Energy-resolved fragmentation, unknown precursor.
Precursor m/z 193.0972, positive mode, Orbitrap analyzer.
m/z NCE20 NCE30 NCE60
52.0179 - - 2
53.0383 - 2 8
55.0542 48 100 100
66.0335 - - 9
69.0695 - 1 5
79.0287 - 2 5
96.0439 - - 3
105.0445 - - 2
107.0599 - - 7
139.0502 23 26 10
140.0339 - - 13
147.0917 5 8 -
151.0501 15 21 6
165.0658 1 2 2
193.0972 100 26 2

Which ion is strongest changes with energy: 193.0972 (C10H13N2O2+) at the low end, 55.0542 (C4H7+) at the high end.
{"adduct": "[M+H]+", "fragments": "151.0501 C7H7N2O2+; 139.0502 C6H7N2O2+; 55.0542 C4H7+", "formula": "C10H12N2O2", "smiles": "O=C(O)c1ccnc(NC2CCC2)c1"}
